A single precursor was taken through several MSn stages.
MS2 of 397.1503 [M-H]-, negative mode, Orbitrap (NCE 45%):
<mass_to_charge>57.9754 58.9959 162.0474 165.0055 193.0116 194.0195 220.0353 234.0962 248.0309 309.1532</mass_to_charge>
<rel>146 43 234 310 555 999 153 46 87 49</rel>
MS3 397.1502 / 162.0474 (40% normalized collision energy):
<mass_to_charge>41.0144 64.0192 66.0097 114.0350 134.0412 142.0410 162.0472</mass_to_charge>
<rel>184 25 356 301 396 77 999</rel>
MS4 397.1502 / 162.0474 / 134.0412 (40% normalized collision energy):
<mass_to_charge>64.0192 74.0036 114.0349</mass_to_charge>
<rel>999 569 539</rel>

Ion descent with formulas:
C21H22FN4OS-, minus C13H17NOS gives C8H5FN3-, minus N2 gives C8H5FN-
{"formula": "C21H23FN4OS", "smiles": "c1ccc(F)c(-c2nc(SC(C)C(=O)NC(C)CCc3ccccc3)n[nH]2)c1"}
